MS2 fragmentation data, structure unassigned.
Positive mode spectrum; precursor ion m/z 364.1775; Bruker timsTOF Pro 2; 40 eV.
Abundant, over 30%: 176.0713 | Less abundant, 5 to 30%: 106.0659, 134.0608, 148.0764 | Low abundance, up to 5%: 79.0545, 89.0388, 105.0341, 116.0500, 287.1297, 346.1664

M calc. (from [M+H]+): 364.1775 - 1.0073 = 363.1702 Da
Elemental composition C20H21N5O2 (+1.9 ppm, RDBE 13), picked from 57 formulas within 10 ppm.
Fragment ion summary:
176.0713 C10H10NO2+, loss of C10H12N4
148.0764 C9H10NO+, loss of C11H12N4O
134.0608 C8H8NO+, loss of C12H14N4O
106.0659 C7H8N+, loss of C13H14N4O2
89.0388 C7H5+, loss of C13H17N5O2
Output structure CCc1n[nH]c(-c2ccccc2NC(=O)c2ccc(CNC(C)=O)cc2)n1, formula C20H21N5O2.
